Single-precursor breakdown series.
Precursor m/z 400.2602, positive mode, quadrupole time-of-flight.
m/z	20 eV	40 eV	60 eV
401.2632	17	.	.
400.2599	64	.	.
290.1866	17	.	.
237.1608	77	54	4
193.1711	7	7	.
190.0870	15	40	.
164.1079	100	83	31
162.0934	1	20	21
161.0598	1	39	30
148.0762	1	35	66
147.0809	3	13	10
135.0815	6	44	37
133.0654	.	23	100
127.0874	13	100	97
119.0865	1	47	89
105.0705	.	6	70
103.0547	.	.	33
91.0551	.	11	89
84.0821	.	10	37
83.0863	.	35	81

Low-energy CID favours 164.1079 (C10H14NO+), whereas high-energy CID favours 133.0654 (C9H9O+).
adduct	[M+H]+
fragments	290.1866 C16H24N3O2+, 237.1608 C13H21N2O2+, 190.0870 C11H12NO2+, 164.1079 C10H14NO+, 162.0934 C10H12NO+, 161.0598 C10H9O2+, 148.0762 C9H10NO+, 147.0809 C10H11O+
formula	C23H33N3O3
smiles	N(C(=O)N1CCC(C)=C(c2ccco2)C1)C1CCN(C(=O)C2CCCCC2)CC1
name	N-(1-cyclohexanecarbonylpiperidin-4-yl)-5-(furan-2-yl)-4-methyl-1,2,3,6-tetrahydropyridine-1-carboxamide
